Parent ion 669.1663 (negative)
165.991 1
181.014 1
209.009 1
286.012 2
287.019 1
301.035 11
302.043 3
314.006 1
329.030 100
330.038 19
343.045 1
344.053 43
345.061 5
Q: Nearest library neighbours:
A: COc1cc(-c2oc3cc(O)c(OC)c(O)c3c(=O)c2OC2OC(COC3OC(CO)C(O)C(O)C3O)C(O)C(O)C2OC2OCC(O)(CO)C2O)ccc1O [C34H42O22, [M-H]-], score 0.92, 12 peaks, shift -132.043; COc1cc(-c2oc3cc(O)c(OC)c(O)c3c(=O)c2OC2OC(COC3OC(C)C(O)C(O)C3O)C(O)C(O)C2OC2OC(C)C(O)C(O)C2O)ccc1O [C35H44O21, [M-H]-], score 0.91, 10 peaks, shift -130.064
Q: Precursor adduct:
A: [M-H]-
Q: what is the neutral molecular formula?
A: C29H34O18
Q: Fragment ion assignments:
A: 345.061 C17H13O8-; 344.053 C17H12O8-; 330.038 C16H10O8-; 329.030 C16H9O8-; 301.035 C15H9O7-
Q: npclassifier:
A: Shikimates and Phenylpropanoids / Flavonoids
Q: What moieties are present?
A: phenol; alcohol; methoxy; glycoside; benzene ring
Q: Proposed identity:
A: Limocitrin 3-O-sophoroside
Q: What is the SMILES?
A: O(C)c1cc(-c2oc3c(OC)c(O)cc(O)c3c(=O)c2OC2OC(CO)C(O)C(O)C2OC2OC(CO)C(O)C(O)C2O)ccc1O
Q: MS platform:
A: Orbitrap ID-X
Q: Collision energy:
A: NCE 45%
